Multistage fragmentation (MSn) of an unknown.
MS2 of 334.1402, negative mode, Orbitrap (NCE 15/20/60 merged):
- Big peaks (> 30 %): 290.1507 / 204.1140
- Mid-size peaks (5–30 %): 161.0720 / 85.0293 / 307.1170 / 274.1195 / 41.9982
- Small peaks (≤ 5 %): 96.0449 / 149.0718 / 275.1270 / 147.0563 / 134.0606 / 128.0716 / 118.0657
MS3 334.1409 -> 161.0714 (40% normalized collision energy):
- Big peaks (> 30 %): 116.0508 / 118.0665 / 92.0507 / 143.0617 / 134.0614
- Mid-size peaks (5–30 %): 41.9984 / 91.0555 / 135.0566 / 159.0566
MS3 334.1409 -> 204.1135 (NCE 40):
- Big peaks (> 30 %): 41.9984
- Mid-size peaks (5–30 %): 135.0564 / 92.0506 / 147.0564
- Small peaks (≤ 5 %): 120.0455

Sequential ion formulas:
C16H20N3O5- -(C7H11NO4)-> C9H9N2O-
C16H20N3O5- -(C5H6O4)-> C11H14N3O-
Anyone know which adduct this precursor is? [M-H]-. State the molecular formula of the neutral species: C16H21N3O5. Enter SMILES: COC(C)(C(=O)O)C(=O)N1CCN(c2ccc(C(N)=O)cc2)CC1.
